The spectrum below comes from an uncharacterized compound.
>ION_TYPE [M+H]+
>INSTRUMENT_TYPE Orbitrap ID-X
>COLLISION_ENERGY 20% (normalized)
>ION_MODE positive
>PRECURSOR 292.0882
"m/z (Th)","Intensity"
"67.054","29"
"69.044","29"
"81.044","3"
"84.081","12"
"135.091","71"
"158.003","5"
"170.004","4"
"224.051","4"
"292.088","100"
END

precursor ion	C11H19ClN3O2S+
formula	C11H18ClN3O2S
smiles	O=S(=O)(CCCCl)NC1CC(Cn2cccn2)C1
